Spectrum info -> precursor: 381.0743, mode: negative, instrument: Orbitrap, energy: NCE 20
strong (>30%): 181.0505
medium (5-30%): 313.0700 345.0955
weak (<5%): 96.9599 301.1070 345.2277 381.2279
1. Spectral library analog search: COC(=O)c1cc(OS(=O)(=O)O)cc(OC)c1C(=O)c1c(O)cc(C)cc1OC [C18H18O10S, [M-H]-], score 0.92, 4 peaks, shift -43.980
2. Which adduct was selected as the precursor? [M+Cl]-
3. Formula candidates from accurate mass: C18H18O7 (-1.0 ppm), C13H19ClN4O5 (+1.4 ppm), C13H15N8O2P (-1.9 ppm), C11H21ClF2N4O2S (+2.1 ppm), C11H18N6O5S (-3.0 ppm); 47 CHNOPSFCl formulas within 5 ppm
4. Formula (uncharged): C18H18O7
5. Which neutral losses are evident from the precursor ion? ClH (hydrogen chloride) to 345.0955
6. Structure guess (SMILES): COC(=O)c1cc(O)cc(OC)c1C(=O)c1c(O)cc(C)cc1OC
7. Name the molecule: Monomethylsulochrin
